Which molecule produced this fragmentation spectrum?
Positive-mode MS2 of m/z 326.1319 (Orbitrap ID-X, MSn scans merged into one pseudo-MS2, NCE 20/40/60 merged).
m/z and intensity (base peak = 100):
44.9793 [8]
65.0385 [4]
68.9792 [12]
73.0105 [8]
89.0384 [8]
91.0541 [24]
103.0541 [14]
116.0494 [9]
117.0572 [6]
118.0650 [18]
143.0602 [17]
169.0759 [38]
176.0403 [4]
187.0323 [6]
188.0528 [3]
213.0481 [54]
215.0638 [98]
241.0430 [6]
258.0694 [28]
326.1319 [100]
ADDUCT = [M+H]+
FORMULA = C18H19N3OS
SMILES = c1c(-c2ccccc2)nc2sc(C(=O)NC3CCCC3)c(C)n12
NAME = N-cyclopentyl-3-methyl-6-phenylimidazo[2,1-b][1,3]thiazole-2-carboxamide
